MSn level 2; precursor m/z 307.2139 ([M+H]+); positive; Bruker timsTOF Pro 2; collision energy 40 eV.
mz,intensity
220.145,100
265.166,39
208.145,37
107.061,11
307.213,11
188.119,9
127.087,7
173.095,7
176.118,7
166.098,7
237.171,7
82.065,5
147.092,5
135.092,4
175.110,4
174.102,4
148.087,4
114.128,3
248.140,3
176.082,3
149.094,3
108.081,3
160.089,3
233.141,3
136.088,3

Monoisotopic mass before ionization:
306.2056
What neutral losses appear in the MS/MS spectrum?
C3H6 (propene) to 265.166
Empirical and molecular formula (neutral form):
C16H26N4O2
Rings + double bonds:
6
Q: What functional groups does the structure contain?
lactam, methoxy, aniline nitrogen, piperazine, pyrimidine
What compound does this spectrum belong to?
4-[2-(methoxymethyl)-6-methylpyrimidin-4-yl]-6,6-dimethyl-1-(propan-2-yl)piperazin-2-one
Which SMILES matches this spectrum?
COCc1nc(C)cc(N2CC(=O)N(C(C)C)C(C)(C)C2)n1
